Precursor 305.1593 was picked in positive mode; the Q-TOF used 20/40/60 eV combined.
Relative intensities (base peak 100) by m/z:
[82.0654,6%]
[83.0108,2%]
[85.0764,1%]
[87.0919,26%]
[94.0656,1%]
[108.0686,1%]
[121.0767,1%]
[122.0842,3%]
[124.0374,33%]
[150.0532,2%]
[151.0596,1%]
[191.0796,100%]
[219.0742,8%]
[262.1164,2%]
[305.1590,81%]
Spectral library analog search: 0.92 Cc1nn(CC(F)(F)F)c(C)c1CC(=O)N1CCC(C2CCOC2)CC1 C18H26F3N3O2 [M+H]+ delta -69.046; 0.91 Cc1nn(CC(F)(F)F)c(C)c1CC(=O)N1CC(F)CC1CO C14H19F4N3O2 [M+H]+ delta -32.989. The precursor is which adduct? [M+H]+. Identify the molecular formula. C13H19F3N4O. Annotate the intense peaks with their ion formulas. 219.0742 C9H10F3N2O+; 191.0796 C8H10F3N2+; 122.0842 C7H10N2+; 87.0919 C4H11N2+; 82.0654 C5H8N+. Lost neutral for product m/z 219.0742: C4H10N2. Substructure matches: amide; secondary amine; piperazine; pyrazole; trifluoromethyl. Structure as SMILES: Cc1nn(CC(F)(F)F)c(C)c1CC(=O)N1CCNCC1.
